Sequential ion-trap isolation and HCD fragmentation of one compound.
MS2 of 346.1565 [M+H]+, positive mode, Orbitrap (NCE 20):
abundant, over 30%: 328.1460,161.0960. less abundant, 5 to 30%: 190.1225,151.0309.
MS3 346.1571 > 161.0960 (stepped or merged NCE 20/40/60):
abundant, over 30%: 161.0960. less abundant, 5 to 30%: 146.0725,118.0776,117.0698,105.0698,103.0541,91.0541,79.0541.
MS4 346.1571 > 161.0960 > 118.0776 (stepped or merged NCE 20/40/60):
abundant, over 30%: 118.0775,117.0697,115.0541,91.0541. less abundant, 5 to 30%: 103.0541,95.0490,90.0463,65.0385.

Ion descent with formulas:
C20H25ClNO2+ -(C9H12ClNO)-> C11H13O+ -(C2H3O)-> C9H10+
1. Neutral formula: C20H24ClNO2
2. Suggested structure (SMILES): c1cc(C(C)(C)C)ccc1C(=O)NCCC(O)c1cccc(Cl)c1
